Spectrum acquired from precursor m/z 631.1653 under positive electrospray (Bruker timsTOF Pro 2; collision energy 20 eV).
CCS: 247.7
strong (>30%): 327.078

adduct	[2M+Na]+
neutral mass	304.0882
formula	C15H16N2O3S
